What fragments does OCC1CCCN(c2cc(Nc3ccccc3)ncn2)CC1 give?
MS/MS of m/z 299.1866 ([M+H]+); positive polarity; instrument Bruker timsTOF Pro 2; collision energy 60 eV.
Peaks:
77.0386 ... 22 C6H5+
93.0576 ... 19 C6H7N+
116.0501 ... 11
143.0609 ... 68 C9H7N2+
145.0763 ... 10 C9H9N2+
170.0729 ... 11 C10H8N3+
171.0797 ... 33
185.0830 ... 17 C10H9N4+
199.0984 ... 100 C11H11N4+
211.0987 ... 10 C12H11N4+
213.1135 ... 16 C12H13N4+
225.1138 ... 10 C13H13N4+
